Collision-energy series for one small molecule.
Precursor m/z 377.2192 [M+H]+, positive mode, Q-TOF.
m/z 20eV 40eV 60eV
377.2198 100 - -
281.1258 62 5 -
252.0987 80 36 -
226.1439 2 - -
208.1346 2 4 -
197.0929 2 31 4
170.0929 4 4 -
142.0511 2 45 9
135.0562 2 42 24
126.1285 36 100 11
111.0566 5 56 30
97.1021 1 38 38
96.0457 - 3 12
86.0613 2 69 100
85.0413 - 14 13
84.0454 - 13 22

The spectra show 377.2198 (C19H29N4O4+) as the strongest signal at low energy, with 86.0613 (C4H8NO+) taking its place at high energy.
Which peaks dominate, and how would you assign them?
281.1258 C12H17N4O4+; 252.0987 C11H14N3O4+; 197.0929 C9H13N2O3+; 142.0511 C6H8NO3+; 135.0562 C7H7N2O+; 126.1285 C8H16N+; 111.0566 C5H7N2O+; 97.1021 C7H13+
What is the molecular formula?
C19H28N4O4
SMILES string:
Cc1nnc(C2CC(O)CN2C(=O)C2CC(=O)N(C3CCC(C)CC3)C2)o1
